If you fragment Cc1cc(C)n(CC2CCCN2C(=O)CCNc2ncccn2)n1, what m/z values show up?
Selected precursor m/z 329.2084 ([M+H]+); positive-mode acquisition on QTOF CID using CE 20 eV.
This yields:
Peak | m/z | rel. int.
1 | 180.150 | 1.000
2 | 150.066 | 0.800
3 | 138.092 | 0.376
4 | 234.160 | 0.208
5 | 329.208 | 0.126
6 | 108.056 | 0.098
7 | 84.081 | 0.064
Ion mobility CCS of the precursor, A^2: 172.9
